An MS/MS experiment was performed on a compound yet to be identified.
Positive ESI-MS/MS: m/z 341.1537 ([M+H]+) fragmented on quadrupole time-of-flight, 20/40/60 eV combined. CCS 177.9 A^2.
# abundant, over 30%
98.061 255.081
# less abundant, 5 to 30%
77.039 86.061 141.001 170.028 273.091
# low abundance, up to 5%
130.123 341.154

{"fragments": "255.081 C11H15N2O3S+; 98.061 C5H8NO+; 77.039 C6H5+", "diagnostic_ions": "77.039 = phenyl", "formula": "C16H24N2O4S", "smiles": "c1cccc(S(=O)(=O)NCCC(=O)N2CCOCC2(C)CC)c1", "name": "N-[3-(3-ethyl-3-methylmorpholin-4-yl)-3-oxopropyl]benzenesulfonamide"}
